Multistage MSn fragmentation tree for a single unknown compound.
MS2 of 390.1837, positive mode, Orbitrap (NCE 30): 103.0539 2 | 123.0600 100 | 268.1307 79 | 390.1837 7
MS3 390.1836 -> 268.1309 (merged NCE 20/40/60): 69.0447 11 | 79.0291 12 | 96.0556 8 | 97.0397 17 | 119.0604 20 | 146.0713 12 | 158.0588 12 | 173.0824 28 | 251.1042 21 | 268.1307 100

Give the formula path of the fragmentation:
C21H21FN7+ -(C8H7F)-> C13H14N7+
Question: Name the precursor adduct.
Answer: [M+H]+
Question: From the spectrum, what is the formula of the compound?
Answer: C21H20FN7
Question: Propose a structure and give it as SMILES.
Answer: CC(Nc1cc(-c2cnn(C)c2)cc(Nc2cnccn2)n1)c1ccc(F)cc1
Question: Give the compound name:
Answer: ilginatinib
